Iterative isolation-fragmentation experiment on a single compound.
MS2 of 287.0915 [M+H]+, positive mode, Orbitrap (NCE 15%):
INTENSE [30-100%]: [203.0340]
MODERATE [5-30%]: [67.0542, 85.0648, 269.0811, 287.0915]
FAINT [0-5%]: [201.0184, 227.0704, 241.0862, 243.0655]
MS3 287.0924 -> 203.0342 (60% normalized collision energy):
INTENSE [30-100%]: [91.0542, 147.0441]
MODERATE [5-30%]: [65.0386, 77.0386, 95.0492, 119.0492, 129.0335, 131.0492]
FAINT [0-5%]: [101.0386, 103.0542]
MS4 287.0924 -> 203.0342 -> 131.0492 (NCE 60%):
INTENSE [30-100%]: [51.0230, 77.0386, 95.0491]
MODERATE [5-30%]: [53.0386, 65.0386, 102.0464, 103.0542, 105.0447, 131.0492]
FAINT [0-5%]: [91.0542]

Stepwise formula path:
C16H15O5+ -(C5H8O)-> C11H7O4+
1. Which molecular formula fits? C16H14O5
2. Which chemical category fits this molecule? Coumarins and derivatives / Furanocoumarins
3. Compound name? Heraclenin
4. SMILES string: CC1(C)OC1COc1c2occc2cc2ccc(=O)oc12
5. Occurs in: Prangos uloptera, Ammi majus, among others
